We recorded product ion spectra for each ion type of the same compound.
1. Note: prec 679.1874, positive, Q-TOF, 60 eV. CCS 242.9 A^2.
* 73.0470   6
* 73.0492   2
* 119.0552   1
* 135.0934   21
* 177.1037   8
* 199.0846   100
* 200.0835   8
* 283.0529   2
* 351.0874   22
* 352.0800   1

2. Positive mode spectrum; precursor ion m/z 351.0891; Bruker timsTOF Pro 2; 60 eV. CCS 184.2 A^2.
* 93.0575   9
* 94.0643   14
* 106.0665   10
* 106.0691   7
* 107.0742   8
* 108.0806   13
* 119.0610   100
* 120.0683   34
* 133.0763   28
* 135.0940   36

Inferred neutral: 328.0991 from 679.1874 as [2M+Na]+, 328.0999 from 351.0891 as [M+Na]+
Q: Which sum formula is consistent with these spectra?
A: C16H16N4O2S
Q: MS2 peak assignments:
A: from the [M+Na]+ precursor, 133.0763 C8H9N2+, 120.0683 C7H8N2+, 119.0610 C7H7N2+, 108.0806 C7H10N+, 94.0643 C6H8N+
Q: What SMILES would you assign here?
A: CC(=O)N(C)c1ccccc1NCc1noc(-c2ccsc2)n1
